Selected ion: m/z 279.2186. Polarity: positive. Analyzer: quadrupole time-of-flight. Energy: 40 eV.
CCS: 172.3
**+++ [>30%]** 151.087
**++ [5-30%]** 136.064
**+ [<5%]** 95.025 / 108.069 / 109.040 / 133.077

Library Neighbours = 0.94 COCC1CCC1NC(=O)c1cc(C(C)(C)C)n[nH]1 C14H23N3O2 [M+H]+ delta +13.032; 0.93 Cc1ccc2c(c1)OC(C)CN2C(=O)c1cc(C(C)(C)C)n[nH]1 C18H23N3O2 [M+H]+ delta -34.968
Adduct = [M+H]+
Neutral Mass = 278.2107
Candidate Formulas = C15H26N4O (+2.4 ppm), C13H31N2O2P (-3.6 ppm), C12H30N4OS (-9.7 ppm); 7 CHNOPSFCl formulas within 10 ppm
Formula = C15H26N4O
Precursor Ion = C15H27N4O+
Fragments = 151.087 C8H11N2O+, 136.064 C7H8N2O+, 95.025 C4H3N2O+
Name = 3-tert-butyl-N-[2-cyclopropyl-2-(dimethylamino)ethyl]-1H-pyrazole-4-carboxamide
Smiles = CN(C)C(CNC(=O)c1c[nH]nc1C(C)(C)C)C1CC1
